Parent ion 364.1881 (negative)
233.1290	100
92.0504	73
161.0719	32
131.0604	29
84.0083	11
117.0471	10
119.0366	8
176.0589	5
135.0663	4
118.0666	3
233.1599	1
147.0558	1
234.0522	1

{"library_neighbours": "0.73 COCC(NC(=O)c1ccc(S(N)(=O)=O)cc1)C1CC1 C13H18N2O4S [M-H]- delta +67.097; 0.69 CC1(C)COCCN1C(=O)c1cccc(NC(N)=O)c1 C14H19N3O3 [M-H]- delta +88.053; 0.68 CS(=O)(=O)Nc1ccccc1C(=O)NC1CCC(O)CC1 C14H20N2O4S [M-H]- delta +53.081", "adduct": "[M+HCOO]-", "formula": "C17H25N3O3", "precursor_ion": "C18H26N3O5-", "smiles": "CC(C)NC(=O)Nc1ccc(C(=O)N2CCOCC2(C)C)cc1", "instrument": "Bruker timsTOF Pro 2", "collision_energy": "60 eV", "ccs": "199.0"}
